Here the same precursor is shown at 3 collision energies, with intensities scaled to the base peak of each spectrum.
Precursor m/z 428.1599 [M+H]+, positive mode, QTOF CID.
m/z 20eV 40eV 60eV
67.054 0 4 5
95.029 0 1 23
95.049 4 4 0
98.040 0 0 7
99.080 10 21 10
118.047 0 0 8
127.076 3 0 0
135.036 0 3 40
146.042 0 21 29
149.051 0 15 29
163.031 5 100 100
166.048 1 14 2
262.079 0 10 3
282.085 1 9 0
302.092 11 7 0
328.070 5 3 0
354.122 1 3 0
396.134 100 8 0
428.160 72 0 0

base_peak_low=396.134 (C19H18F4N3O2+); base_peak_high=163.031 (C8H4FN2O+)
{"fragments": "396.134 C19H18F4N3O2+, 166.048 C6H7F3NO+, 163.031 C8H4FN2O+, 149.051 C8H6FN2+, 146.042 C6H6F2NO+, 135.036 C7H4FN2+, 99.080 C6H11O+, 95.029 C6H4F+", "formula": "C20H21F4N3O3", "smiles": "COCC1(CC(=O)N2CCC(c3nc(-c4ccc(F)cc4)no3)(C(F)(F)F)C2)CC1"}
